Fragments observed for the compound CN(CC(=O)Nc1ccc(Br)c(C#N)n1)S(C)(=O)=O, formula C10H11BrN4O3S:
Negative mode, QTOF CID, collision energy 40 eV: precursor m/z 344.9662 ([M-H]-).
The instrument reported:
Peak m/z|norm. int.
266.989|608
195.952|999
148.016|26
148.008|23
78.920|170
